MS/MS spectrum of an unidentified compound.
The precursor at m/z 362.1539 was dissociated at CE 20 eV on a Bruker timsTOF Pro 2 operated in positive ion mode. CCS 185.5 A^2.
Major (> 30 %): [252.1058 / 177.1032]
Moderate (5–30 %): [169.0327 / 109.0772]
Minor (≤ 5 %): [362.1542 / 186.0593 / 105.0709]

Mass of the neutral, [M+H]+ basis: 362.1539 - 1.0073 = 361.1466 Da
Elemental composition C18H23N3O3S (+1.7 ppm, RDBE 9), picked from 77 formulas within 10 ppm.
Candidate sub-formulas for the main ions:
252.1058 C13H18NO2S+, loss of C5H6N2O
186.0593 C8H12NO2S+, loss of C10H12N2O
177.1032 C10H13N2O+, loss of C8H11NO2S
169.0327 C8H9O2S+, loss of C10H15N3O
109.0772 C6H9N2+, loss of C12H15NO3S
The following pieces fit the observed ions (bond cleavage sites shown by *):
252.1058 *C1(NS(=O)(=O)c2ccc(C)c(C)c2)CCCC1
186.0593 *NS(=O)(=O)c1ccc(C)c(C)c1
177.1032 *C1(c2noc(C3CC3)n2)CCCC1
169.0327 *S(=O)(=O)c1ccc(C)c(C)c1
So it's Cc1ccc(S(=O)(=O)NC2(c3noc(C4CC4)n3)CCCC2)cc1C, which fits C18H23N3O3S.
